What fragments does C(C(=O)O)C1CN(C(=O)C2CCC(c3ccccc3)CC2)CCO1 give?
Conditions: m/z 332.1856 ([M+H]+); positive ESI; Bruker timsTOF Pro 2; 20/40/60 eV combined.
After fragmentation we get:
abundant: m/z 91.0547,159.1172,146.0815
less abundant: m/z 332.1861,128.0711,81.0706,117.0703,86.0607
low abundance: m/z 187.1123,115.0543,79.0551,105.0705
CCS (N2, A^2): 184.0
